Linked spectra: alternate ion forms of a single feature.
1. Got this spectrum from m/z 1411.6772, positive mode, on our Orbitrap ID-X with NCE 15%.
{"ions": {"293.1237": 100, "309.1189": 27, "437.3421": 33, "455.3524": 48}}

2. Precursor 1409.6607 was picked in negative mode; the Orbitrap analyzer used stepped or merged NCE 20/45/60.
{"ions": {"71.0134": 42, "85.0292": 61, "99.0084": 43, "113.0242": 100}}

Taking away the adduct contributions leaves 1410.6699 from 1411.6772 as [M+H]+; 1410.6680 from 1409.6607 as [M-H]-.
formula	C66H106O32
fragments	from the [M-H]- precursor, 113.0242 C5H5O3-, 99.0084 C4H3O3-, 85.0292 C4H5O2-, 71.0134 C3H3O2-
class	Terpene glycosides
smiles	CC1OC(OC2C(C)OC(OC3C(OC(=O)C45CCC(C)(C)CC4C4=CCC6C7(C)CCC(OC8OC(C(=O)O)C(O)C(O)C8OC8OC(CO)C(O)C(OC9OC(C)C(O)C(O)C9O)C8O)C(C)(CO)C7CCC6(C)C4(C)CC5)OC(CO)C(O)C3O)C(O)C2O)C(O)C(O)C1O
